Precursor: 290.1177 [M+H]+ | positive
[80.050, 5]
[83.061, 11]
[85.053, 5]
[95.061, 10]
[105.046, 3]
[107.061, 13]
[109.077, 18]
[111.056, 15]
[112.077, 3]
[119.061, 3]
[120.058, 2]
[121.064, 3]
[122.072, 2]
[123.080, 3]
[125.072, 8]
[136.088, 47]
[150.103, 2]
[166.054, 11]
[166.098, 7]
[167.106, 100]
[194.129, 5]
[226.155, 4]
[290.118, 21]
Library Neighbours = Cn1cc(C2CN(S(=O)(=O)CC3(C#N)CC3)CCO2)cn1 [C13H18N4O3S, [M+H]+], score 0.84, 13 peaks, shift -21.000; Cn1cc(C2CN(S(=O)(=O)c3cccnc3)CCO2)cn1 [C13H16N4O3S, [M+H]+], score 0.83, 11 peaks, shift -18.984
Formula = C11H19N3O4S
Fragments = 136.088 C7H10N3+, 111.056 C5H7N2O+, 109.077 C6H9N2+
Smiles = COCCS(=O)(=O)N1CCOC(c2cnn(C)c2)C1
Instrument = Bruker timsTOF Pro 2
Collision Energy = 20/40/60 eV combined
Ccs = 164.0
